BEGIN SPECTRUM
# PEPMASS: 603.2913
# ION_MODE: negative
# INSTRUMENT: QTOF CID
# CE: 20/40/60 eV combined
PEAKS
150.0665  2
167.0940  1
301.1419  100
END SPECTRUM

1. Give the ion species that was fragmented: [2M-H]-
2. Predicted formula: C14H18N6O2
3. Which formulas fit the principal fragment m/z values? 301.1419 C14H17N6O2-
4. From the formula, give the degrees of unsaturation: 9
5. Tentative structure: O=C(c1cnn(C2CC2)c1)N1CCC(c2nc(=O)[nH][nH]2)CC1
